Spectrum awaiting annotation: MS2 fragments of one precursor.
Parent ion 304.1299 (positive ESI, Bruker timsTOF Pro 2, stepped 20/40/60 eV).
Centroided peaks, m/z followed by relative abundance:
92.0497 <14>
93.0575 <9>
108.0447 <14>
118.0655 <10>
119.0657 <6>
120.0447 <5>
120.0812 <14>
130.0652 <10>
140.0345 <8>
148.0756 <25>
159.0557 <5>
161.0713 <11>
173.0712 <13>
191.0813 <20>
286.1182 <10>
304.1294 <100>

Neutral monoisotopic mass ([M+H]+): 304.1299 - 1.0073 = 303.1226 Da
Within 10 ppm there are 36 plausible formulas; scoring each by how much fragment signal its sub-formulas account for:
C15H17N3O4 +2.4 ppm, 97%
C9H18N7O3P +5.8 ppm, 94%
C14H20F2NO2P +8.7 ppm, 95%
Note: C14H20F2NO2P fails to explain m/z 140.0345, but C15H17N3O4 accounts for it as C6H6NO3+.
Scoring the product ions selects C15H17N3O4 (mass error +2.4 ppm, RDBE 9).
Working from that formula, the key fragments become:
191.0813 C10H11N2O2+, loss of C5H7NO2
173.0712 C10H9N2O+, loss of C5H9NO3
161.0713 C9H9N2O+, loss of C6H9NO3
148.0756 C9H10NO+, loss of C6H8N2O3
120.0812 C8H10N+, loss of C7H8N2O4
108.0447 C6H6NO+, loss of C9H12N2O3
92.0497 C6H6N+, loss of C9H12N2O4
Candidate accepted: c1c(C(=O)NC2CCOC2c2cccnc2)noc1COC, C15H17N3O4.
